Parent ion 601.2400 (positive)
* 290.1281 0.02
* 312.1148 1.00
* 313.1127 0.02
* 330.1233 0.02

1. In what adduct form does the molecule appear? [2M+Na]+
2. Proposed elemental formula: C15H19N3OS
3. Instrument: Bruker timsTOF Pro 2
4. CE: 20 eV
5. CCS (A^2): 235.9
